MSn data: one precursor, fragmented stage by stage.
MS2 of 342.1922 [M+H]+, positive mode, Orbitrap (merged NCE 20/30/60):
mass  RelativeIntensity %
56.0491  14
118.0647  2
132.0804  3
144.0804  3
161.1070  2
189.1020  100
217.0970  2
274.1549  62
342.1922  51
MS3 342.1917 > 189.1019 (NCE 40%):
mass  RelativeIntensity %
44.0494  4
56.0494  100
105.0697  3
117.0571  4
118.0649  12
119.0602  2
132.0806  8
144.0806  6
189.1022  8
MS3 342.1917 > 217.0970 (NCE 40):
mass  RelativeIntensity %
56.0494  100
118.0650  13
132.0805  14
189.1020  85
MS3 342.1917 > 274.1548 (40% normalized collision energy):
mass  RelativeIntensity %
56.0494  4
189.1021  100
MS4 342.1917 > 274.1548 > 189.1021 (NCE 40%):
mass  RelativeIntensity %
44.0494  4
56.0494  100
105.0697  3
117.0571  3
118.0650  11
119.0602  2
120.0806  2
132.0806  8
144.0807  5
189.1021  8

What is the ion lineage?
C18H24N5O2+ -(C7H11N3O)-> C11H13N2O+
C18H24N5O2+ -(C6H11N3)-> C12H13N2O2+
C18H24N5O2+ -(C3H4N2)-> C15H20N3O2+ -(C4H7NO)-> C11H13N2O+
formula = C18H23N5O2
smiles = Cc1ccc(N2CCN(CC(=O)NCCCn3ccnc3)C2=O)cc1
